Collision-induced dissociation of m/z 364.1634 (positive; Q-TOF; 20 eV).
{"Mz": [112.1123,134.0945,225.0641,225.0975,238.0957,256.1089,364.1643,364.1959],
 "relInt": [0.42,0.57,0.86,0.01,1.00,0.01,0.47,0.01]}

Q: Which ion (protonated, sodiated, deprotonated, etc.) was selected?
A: [M+Na]+
Q: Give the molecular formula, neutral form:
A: C19H23N3O3
Q: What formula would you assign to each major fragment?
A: 238.0957 C12H13N3NaO+; 134.0945 C7H13NNa+; 112.1123 C7H14N+
Q: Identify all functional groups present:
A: carboxylic acid; amide; benzene ring; pyrazole
Q: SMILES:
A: Cc1nn(-c2ccccc2)cc1C(=O)N(C)C1(C(=O)O)CCCCC1
